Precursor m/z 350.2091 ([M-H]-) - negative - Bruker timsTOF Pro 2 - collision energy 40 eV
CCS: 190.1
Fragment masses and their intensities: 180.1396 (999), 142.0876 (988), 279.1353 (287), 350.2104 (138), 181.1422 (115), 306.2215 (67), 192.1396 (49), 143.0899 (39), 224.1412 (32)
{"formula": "C18H29N3O4", "name": "1-[1-(pyrrolidine-1-carbonyl)piperidine-3-amido]cyclohexane-1-carboxylic acid", "smiles": "O=C(NC1(C(=O)O)CCCCC1)C1CCCN(C(=O)N2CCCC2)C1"}
